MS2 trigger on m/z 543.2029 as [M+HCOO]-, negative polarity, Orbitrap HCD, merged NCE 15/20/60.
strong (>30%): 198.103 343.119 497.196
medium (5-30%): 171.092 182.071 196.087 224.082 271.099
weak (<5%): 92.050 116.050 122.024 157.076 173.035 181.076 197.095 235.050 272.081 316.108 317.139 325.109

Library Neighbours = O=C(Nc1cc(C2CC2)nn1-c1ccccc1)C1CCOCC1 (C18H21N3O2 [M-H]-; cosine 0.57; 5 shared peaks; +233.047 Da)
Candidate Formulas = C13H30ClF3N10O5 (+1.1 ppm), C32H26N4O2 (-1.8 ppm), C15H31ClN10O7 (-3.8 ppm), C20H32ClN8O3P (+4.7 ppm); 158 CHNOPSFCl formulas within 5 ppm
Formula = C32H26N4O2
Fragments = 497.196 C32H25N4O2-, 343.119 C20H15N4O2-, 198.103 C12H12N3-
Class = Benzene and substituted derivatives / Anilides
Groups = amide; benzene ring; imidazole
Name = Conivaptan
Smiles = c12ccccc1-c1nc(C)[nH]c1CCN2C(=O)c1ccc(NC(=O)c2ccccc2-c2ccccc2)cc1
